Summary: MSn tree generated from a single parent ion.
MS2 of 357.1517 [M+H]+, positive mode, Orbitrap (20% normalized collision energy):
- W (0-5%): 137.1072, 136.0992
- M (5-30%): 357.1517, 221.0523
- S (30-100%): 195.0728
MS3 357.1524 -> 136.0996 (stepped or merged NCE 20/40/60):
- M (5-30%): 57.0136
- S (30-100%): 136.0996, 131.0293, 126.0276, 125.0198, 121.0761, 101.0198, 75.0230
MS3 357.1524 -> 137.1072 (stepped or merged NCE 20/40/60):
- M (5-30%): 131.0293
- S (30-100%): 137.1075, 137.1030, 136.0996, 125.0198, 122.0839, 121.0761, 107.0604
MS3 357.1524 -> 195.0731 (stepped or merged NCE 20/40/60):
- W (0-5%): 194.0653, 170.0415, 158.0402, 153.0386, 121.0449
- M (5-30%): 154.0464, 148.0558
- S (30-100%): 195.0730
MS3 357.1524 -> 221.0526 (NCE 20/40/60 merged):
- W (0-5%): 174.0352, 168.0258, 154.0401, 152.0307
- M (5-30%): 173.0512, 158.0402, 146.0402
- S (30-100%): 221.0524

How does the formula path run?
C19H19F2N4O+ -(C11H7F2N2O)-> C8H12N2+
C19H19F2N4O+ -(C11H6F2N2O)-> C8H13N2+
C19H19F2N4O+ -(C9H10N2O)-> C10H9F2N2+
C19H19F2N4O+ -(C8H12N2)-> C11H7F2N2O+
Composition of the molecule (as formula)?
C19H18F2N4O
SMILES:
Cc1cc(NC(=O)Nc2ccc(N(C)C)cc2)c2cc(F)cc(F)c2n1
